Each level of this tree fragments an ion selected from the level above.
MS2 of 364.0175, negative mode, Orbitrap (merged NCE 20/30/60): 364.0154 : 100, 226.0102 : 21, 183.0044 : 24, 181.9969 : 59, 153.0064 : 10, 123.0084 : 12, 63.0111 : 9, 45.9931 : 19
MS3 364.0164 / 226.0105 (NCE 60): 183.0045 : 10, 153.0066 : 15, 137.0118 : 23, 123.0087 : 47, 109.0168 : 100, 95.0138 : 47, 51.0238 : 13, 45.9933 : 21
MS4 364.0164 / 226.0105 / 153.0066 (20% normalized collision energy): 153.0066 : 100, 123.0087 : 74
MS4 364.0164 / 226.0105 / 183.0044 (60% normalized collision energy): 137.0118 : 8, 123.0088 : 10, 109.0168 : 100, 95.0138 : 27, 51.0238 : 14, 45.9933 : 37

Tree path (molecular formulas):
C12H6N5O9-, minus C5H2N2O3 gives C7H4N3O6-, minus CHN2O2 gives C6H3NO4-
C12H6N5O9-, minus C5H2N2O3 gives C7H4N3O6-, minus CHNO gives C6H3N2O5-
1. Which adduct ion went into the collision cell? [M-H]-
2. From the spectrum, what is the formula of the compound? C12H7N5O9
3. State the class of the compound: Phenols / Nitrophenols
4. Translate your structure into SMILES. O=C(NN=Cc1ccc([N+](=O)[O-])o1)c1cc([N+](=O)[O-])cc([N+](=O)[O-])c1O
5. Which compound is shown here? Nifursol
